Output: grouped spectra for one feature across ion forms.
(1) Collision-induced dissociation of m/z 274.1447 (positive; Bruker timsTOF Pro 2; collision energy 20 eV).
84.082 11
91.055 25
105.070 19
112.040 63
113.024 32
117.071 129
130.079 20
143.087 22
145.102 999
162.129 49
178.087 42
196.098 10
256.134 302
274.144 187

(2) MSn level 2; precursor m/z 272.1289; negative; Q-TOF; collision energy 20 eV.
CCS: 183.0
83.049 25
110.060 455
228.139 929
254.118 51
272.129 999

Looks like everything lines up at 273.1374 from 274.1447 as [M+H]+; 273.1362 from 272.1289 as [M-H]- neutral.
Q: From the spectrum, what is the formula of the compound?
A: C16H19NO3
Q: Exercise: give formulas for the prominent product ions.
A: from the [M-H]- precursor, 254.118 C16H16NO2-, 228.139 C15H18NO-, 110.060 C6H8NO-
Q: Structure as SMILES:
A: CC1(c2ccccc2)CC(NC(=O)C2CC2C(=O)O)C1
